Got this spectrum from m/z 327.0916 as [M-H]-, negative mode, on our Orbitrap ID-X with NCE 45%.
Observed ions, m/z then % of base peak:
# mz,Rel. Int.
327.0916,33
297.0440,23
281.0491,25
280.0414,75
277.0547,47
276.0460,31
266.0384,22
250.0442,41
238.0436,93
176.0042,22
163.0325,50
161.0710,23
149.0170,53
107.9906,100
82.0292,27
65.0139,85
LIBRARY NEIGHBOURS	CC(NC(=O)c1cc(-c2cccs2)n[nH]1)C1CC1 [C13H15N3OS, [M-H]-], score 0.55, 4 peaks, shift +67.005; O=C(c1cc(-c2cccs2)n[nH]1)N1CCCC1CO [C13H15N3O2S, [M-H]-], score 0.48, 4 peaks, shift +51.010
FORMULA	C16H16N4O2S
GROUPS	amide, methoxy, pyridine, thiophene, pyrazole
SMILES	COc1ncccc1CN(C)C(=O)c1cc(-c2cccs2)[nH]n1
NAME	N-[(2-METHOXYPYRIDIN-3-YL)METHYL]-N-METHYL-3-(THIOPHEN-2-YL)-1H-PYRAZOLE-5-CARBOXAMIDE
